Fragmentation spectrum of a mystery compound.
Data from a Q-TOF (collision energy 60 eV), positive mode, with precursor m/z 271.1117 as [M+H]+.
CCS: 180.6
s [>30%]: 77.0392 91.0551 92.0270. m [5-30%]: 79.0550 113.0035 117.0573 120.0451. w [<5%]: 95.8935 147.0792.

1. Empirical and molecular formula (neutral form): C12H18N2O3S
2. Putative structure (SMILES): CCOc1cccc(S(=O)(=O)NC2CC(N)C2)c1
